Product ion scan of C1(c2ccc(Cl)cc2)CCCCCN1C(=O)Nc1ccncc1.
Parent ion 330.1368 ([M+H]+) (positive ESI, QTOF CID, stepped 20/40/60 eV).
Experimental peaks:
idx	m/e	RelativeIntensity	annotation
1	89.039	6	C7H5+
2	95.060	45	C5H7N2+
3	96.044	5	C5H6NO+
4	96.081	8	C6H10N+
5	98.060	5	C5H8NO+
6	115.055	8	C9H7+
7	116.062	10	C9H8+
8	121.040	100	C6H5N2O+
9	125.016	85	C7H6Cl+
10	151.032	14	C9H8Cl+
11	208.089	5	C12H15ClN+
12	210.105	50	C12H17ClN+
13	236.084	11	C13H15ClNO+
14	330.137	68	C18H21ClN3O+
Collision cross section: 181.5
